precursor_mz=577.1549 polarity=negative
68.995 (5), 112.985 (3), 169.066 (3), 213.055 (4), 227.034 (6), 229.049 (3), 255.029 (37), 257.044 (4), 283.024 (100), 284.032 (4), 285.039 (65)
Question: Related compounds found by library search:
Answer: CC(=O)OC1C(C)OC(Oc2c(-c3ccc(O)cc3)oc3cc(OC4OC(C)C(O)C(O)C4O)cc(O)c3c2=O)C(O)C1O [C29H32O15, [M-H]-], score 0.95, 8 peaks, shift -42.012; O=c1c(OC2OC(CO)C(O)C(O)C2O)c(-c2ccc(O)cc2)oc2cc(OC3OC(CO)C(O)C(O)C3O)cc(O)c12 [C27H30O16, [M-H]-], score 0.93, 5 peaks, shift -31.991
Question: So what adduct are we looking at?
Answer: [M-H]-
Question: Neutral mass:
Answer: 578.1636
Question: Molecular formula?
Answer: C27H30O14
Question: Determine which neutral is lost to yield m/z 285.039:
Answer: C12H20O8
Question: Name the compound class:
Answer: Flavonoids / Flavonoid glycosides
Question: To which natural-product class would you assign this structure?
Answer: Shikimates and Phenylpropanoids > Flavonoids
Question: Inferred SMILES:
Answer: Oc1cc(OC2OC(C)C(O)C(O)C2O)cc2oc(-c3ccc(O)cc3)c(OC3OC(C)C(O)C(O)C3O)c(=O)c12
Question: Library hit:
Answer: Kaempferitrin
Question: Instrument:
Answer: Orbitrap ID-X
Question: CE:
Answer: NCE 60%
